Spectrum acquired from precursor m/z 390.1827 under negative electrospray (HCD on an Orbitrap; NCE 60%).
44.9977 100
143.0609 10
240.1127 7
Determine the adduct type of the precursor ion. [M+HCOO]-. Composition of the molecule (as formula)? C22H23N3O. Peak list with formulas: 143.0609 C9H7N2-. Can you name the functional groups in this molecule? amide, benzene ring, pyridine. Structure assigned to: N-(CYCLOPROPYLMETHYL)-1-[(2-METHYLPHENYL)METHYL]-4-(PYRIDIN-4-YL)-1H-PYRROLE-2-CARBOXAMIDE. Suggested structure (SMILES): Cc1ccccc1Cn1cc(-c2ccncc2)cc1C(=O)NCC1CC1.
